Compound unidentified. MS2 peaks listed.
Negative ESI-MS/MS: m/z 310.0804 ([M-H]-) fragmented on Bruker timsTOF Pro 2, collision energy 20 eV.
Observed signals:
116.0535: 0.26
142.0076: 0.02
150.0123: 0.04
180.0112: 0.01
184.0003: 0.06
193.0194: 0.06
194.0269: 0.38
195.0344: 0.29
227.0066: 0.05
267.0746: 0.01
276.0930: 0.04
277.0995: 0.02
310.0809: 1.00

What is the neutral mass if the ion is [M-H]-? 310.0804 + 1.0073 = 311.0877 Da.
10 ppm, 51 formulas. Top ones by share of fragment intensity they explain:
C12H17N5OS2 +0.7 ppm, 100%
C11H19ClFN3O2S +2.0 ppm, 97%
C14H18ClN3OS +5.7 ppm, 100%
C13H18N3O2PS +6.2 ppm, 100%
Result: C12H17N5OS2 (+0.7 ppm, RDBE 7). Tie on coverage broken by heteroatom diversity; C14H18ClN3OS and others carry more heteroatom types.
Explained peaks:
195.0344 C7H7N4OS-, loss of C5H9NS
150.0123 C6H4N3S-, loss of C6H12N2OS
Answer: C12H17N5OS2, CN(Cc1nccs1)C(=O)Nc1nnc(C(C)(C)C)s1
